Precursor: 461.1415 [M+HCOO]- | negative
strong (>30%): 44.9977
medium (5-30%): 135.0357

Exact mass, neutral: 416.1431. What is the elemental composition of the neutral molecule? C19H21FN6O2S. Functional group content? tertiary amine, sulfonamide, benzene ring, piperazine, aryl fluoride. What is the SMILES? c1(CS(=O)(=O)N2CCN(Cc3nnnn3-c3cccc(F)c3)CC2)ccccc1. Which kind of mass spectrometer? Orbitrap ID-X. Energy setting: NCE 60%.
